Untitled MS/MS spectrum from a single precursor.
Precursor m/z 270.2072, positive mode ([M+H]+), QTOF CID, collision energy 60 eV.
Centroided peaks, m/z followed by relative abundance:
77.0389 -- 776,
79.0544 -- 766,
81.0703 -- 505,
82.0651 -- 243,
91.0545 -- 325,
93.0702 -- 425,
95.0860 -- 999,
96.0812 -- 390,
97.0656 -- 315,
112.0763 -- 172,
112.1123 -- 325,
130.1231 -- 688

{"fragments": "130.1231 C7H16NO+, 112.1123 C7H14N+, 96.0812 C6H10N+, 95.0860 C7H11+, 93.0702 C7H9+, 81.0703 C6H9+, 79.0544 C6H7+, 77.0389 C6H5+", "formula": "C15H27NO3", "smiles": "O=C(CCC1CCCCO1)N1CCC(CCO)CC1"}
